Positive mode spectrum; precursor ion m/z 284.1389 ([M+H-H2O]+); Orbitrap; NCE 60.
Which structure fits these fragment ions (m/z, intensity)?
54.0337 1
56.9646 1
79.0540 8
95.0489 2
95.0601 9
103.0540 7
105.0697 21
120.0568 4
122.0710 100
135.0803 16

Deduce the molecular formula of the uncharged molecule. C16H19N3O3. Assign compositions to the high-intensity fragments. 135.0803 C9H11O+; 122.0710 C6H8N3+; 120.0568 C8H8O+; 105.0697 C8H9+; 103.0540 C8H7+; 95.0601 C5H7N2+; 79.0540 C6H7+. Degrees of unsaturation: 9. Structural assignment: CCc1onc(C)c1NC(=O)N1CCc2ccc(O)cc2C1.
